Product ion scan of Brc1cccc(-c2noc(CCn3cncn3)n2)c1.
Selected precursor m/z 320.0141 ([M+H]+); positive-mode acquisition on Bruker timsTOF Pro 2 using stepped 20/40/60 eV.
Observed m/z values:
76.0311 5 C6H4+
124.0514 12
154.9498 100 C6H4Br+
182.9562 7
208.9719 40 C8H6BrN2+
222.9509 68 C8H4BrN2O+
250.9819 32 C10H8BrN2O+
320.0146 71 C12H11BrN5O+
Collision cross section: 169.3
